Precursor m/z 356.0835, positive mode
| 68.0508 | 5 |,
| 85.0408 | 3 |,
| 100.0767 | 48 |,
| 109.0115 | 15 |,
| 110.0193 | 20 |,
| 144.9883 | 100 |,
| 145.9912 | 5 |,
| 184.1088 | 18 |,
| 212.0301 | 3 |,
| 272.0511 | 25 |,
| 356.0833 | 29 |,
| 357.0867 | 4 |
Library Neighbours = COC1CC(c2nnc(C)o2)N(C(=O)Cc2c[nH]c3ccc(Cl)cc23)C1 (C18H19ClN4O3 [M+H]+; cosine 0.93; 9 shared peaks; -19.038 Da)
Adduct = [M+H]+
Formula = C15H18ClN3O3S
Smiles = O(C)C1CC(c2nnc(C)o2)N(C(=O)C(C)c2ccc(Cl)s2)C1
Instrument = Bruker timsTOF Pro 2
Collision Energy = 20/40/60 eV combined
Ccs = 175.6
